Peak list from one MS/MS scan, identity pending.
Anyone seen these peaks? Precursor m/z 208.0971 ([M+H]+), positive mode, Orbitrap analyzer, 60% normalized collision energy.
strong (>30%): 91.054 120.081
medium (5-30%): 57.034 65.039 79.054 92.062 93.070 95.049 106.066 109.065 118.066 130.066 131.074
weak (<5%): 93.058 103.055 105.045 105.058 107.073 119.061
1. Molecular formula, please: C11H13NO3
2. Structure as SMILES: c1(N2CC(CO)OC2=O)cccc(C)c1
3. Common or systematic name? Toloxatone
